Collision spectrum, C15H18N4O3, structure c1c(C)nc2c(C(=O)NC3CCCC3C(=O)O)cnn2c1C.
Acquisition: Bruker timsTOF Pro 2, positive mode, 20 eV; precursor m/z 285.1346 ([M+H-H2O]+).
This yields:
(174.0669 999) C9H8N3O+
(285.1354 186) C15H17N4O2+
(173.0832 182) C9H9N4+
(95.0490 96) C6H7O+
(191.0937 69) C9H11N4O+
CCS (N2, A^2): 161.6
